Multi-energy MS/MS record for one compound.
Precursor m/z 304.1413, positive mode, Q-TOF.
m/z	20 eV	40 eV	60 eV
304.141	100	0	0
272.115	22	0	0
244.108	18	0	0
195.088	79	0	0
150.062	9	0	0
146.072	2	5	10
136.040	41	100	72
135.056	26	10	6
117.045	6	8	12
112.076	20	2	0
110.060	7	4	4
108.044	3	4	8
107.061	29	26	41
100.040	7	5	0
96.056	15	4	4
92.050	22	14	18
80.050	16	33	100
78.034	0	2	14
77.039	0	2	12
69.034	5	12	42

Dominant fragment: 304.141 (C14H18N5O3+) at low energy, 80.050 (C5H6N+) at high energy.
Q: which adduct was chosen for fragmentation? [M+H]+. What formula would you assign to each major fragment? 272.115 C13H14N5O2+; 195.088 C8H11N4O2+; 136.040 C7H6NO2+; 135.056 C7H7N2O+; 117.045 C7H5N2+; 112.076 C6H10NO+; 107.061 C6H7N2+; 96.056 C4H6N3+. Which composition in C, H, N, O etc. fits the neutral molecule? C14H17N5O3. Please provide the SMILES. COC1CN(C(=O)c2cc(C3CC3)on2)CC1c1c[nH]nn1.
